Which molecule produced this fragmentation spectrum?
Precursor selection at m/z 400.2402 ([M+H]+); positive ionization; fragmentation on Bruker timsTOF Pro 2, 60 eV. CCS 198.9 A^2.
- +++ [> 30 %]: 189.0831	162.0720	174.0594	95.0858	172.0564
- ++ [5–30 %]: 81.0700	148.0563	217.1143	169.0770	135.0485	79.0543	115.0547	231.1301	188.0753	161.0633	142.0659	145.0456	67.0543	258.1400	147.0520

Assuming [M+H]+, subtracting the adduct gives 400.2402 - 1.0073 = 399.2329 Da for the neutral.
53 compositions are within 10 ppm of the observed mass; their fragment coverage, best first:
C23H30FN3O2 +1.8 ppm, 95%
C16H30FN9S +0.1 ppm, 86%
C16H27F2N9O +5.7 ppm, 85%
C18H28F3N7 -7.3 ppm, 85%
Going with C23H30FN3O2 here - most fragments fit it, +1.8 ppm off, RDBE 10.
Consistent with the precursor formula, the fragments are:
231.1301 C14H16FN2+, loss of C9H15NO2
217.1143 C13H14FN2+, loss of C10H17NO2
189.0831 C11H10FN2+, loss of C12H21NO2
188.0753 C11H9FN2+, loss of C12H22NO2
174.0594 C10H7FN2+, loss of C13H24NO2
172.0564 C11H7FN+, loss of C12H24N2O2
95.0858 C7H11+, loss of C16H20FN3O2
81.0700 C6H9+, loss of C17H22FN3O2
79.0543 C6H7+, loss of C17H24FN3O2
Portions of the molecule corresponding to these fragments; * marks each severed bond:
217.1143 *c1cnn(-c2ccc(F)cc2)c1CC(*)(C)C
189.0831 *Cc1cnn(-c2ccc(F)cc2)c1C*
188.0753 *Cc1cnn(-c2ccc(F)cc2)c1C*
95.0858 *CC1CCCCC1*
This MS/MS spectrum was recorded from c1cc(-n2ncc3c2CC(C)(C)CN(C(=O)CC2CCCCC2O)C3)ccc1F, which has the formula C23H30FN3O2.
